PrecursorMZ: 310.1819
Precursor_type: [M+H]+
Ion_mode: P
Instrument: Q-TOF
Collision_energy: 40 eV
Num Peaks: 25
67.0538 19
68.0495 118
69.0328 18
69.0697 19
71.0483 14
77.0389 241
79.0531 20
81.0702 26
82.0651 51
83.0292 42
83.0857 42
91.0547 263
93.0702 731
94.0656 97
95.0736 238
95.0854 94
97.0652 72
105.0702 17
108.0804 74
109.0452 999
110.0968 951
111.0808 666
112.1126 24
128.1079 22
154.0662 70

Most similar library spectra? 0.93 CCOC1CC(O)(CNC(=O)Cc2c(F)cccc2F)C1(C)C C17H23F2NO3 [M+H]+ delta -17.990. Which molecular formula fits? C17H24FNO3. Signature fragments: 109.0452 = fluorobenzyl, 91.0547 = benzyl/tropylium, 77.0389 = phenyl. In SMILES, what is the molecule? CCOC1CC(O)(CNC(=O)Cc2cccc(F)c2)C1(C)C.
